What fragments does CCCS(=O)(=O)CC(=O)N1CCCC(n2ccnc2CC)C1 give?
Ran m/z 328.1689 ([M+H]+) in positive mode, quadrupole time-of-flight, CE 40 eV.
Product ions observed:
# DOMINANT
84.0809 [C5H10N+]
# INTERMEDIATE
67.0541 [C5H7+], 83.0728 [C5H9N+], 97.0765 [C5H9N2+], 120.0562, 125.0841 [C7H11NO+], 146.0715 [C8H8N3+], 170.0606, 178.0536 [C6H12NO3S+], 178.1338 [C10H16N3+]
# MINOR
68.0493 [C4H6N+], 82.0654 [C5H8N+], 93.0450 [C5H5N2+], 110.0602 [C6H8NO+], 232.0992 [C10H18NO3S+]
CCS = 174.3
